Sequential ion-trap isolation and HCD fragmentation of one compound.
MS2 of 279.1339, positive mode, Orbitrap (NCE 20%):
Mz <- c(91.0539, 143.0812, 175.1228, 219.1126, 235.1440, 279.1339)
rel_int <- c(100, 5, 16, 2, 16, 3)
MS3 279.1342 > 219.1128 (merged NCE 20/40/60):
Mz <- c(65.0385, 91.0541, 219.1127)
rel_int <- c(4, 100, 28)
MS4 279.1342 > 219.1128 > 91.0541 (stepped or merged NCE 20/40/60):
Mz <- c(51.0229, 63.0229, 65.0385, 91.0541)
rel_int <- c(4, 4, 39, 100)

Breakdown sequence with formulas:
C14H19N2O4+ -(C2H4O2)-> C12H15N2O2+ -(C5H8N2O2)-> C7H7+
Q: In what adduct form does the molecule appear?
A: [M+H]+
Q: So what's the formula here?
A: C14H18N2O4
Q: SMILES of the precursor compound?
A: O(Cc1ccccc1)C(=O)N1CCNCC1C(=O)OC
